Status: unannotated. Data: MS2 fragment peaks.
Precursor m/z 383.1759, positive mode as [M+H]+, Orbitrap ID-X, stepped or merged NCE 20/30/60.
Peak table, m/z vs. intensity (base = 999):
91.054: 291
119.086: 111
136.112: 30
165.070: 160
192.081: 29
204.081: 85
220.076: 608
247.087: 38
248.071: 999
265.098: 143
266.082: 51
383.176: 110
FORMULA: C25H22N2O2
CLASS: Organoheterocyclic compounds / Quinolines and derivatives
SMILES: c1cccc2c(C(=O)NC(CC)c3ccccc3)c(O)c(-c3ccccc3)nc12
